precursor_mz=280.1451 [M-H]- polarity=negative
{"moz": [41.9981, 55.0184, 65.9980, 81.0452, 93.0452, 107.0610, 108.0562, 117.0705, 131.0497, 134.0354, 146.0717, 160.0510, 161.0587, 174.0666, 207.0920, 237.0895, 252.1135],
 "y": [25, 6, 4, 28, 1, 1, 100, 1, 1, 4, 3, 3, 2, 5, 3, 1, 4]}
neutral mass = 281.1528
candidate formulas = C9H23N5O3S (+0.8 ppm), C17H19N3O (-1.6 ppm), C9H21ClFN7 (-2.6 ppm), C12H19F4N3 (+3.1 ppm), C10H16FN9 (+3.9 ppm); 6 CHNOPSFCl formulas within 5 ppm
formula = C17H19N3O
fragments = 174.0666 C9H8N3O-, 134.0354 C6H4N3O-, 108.0562 C5H6N3-, 81.0452 C4H5N2-, 41.9981 CNO-
groups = amide, benzene ring, pyrimidine
smiles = Cc1ncc(NC(=O)C2(Cc3ccccc3)CCC2)cn1
instrument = Orbitrap ID-X
collision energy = NCE 60
